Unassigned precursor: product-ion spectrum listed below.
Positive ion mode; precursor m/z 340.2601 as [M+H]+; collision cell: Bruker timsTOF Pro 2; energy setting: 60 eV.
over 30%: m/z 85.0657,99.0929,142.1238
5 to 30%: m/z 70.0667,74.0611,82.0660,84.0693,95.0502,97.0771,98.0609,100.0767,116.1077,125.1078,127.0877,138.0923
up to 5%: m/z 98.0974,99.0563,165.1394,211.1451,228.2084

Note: [M+H]+ assumed; M = 340.2601 - 1.0073 = 339.2528 Da.
Of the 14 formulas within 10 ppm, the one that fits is C18H33N3O3 (+1.9 ppm, RDBE 4).
Can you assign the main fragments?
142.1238 C8H16NO+, loss of C10H18N2O2
127.0877 C6H11N2O+, loss of C12H23NO2
100.0767 C5H10NO+, loss of C13H24N2O2; methylene-morpholinium
99.0929 C5H11N2+, loss of C13H23NO3
85.0657 C5H9O+, loss of C13H25N3O2
Fragments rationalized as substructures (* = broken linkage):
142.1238 *CC1CN(C(C)C)CCO1
127.0877 *CN1CCN(C(*)=O)CC1
99.0929 *CN1CCN(*)CC1
85.0657 *C1(O)CCCC1
Final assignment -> 1-(4-{[4-(propan-2-yl)morpholin-2-yl]methyl}piperazine-1-carbonyl)cyclopentan-1-ol, C18H33N3O3, CC(C)N1CCOC(CN2CCN(C(=O)C3(O)CCCC3)CC2)C1
